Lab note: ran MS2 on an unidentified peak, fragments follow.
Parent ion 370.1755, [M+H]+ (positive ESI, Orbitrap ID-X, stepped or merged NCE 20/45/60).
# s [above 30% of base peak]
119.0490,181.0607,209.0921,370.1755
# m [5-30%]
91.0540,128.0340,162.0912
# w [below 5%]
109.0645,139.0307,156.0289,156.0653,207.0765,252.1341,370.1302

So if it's [M+H]+, the molecule itself is 370.1755 - 1.0073 = 369.1682 Da.
5 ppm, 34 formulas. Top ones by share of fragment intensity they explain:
C14H24N7O3P +1.1 ppm, 99%
C20H23N3O4 -1.7 ppm, 100%
C13H20FN9O3 +2.5 ppm, 99%
C17H24FN3O5 -4.8 ppm, 100%
Fragment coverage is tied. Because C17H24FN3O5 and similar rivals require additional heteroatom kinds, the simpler C20H23N3O4 is chosen (-1.7 ppm; RDBE 11).
What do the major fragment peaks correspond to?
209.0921 C10H13N2O3+, loss of C10H11NO
181.0607 C8H9N2O3+, loss of C12H15NO
162.0912 C10H12NO+, loss of C10H12N2O3
119.0490 C8H7O+, loss of C12H17N3O3
91.0540 C7H7+, loss of C13H17N3O4
Pieces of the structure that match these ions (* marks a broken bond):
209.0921 *N1CCn2cc(OCC)c(=O)cc2C1=O
181.0607 *Oc1cn2c(cc1=O)C(=O)N(*)CC2
162.0912 *CCNC(=O)c1ccccc1C
119.0490 *C(=O)c1ccccc1C
Solution: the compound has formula C20H23N3O4 and SMILES CCOc1cn2c(cc1=O)C(=O)N(CCNC(=O)c1ccccc1C)CC2.
